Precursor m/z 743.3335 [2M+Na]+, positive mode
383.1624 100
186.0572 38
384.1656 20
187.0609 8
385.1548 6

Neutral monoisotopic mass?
360.1719
Give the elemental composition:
C16H28N2O5S
Can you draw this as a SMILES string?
CC(NC(=O)NCC1CCCCS1(=O)=O)C1CC(C(=O)O)C1(C)C
MS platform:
Bruker timsTOF Pro 2
Collision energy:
20/40/60 eV combined
CCS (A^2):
260.6
